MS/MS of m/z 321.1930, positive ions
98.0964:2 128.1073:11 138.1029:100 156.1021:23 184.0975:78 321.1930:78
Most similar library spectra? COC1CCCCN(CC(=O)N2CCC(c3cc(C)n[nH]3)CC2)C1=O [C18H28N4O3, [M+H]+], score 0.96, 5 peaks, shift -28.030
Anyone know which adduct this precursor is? [M+H]+
Neutral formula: C16H24N4O3
Formula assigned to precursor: C16H25N4O3+
Propose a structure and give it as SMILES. COC1CCCCN(CC(=O)Nc2c3c(nn2C)CCC3)C1=O
Which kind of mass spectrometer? Bruker timsTOF Pro 2
Collision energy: 20 eV
CCS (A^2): 177.5
